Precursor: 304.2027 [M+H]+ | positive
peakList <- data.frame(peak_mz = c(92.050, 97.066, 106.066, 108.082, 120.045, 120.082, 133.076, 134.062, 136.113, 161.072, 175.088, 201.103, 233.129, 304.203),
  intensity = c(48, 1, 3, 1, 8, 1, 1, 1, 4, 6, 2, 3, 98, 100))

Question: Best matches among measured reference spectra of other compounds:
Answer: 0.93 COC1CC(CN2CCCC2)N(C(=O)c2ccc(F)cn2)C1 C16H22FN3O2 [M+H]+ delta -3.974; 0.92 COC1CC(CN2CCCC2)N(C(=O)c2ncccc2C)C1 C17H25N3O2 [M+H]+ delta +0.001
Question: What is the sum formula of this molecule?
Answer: C17H25N3O2
Question: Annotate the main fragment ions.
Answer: 233.129 C13H17N2O2+; 161.072 C9H9N2O+; 136.113 C9H14N+; 120.045 C7H6NO+; 92.050 C6H6N+
Question: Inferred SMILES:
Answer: c1(C(=O)N2CC(OC)CC2CN2CCCC2)cccc(C)n1
Question: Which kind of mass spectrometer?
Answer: Bruker timsTOF Pro 2
Question: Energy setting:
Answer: 20/40/60 eV combined
Question: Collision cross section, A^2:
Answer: 174.6
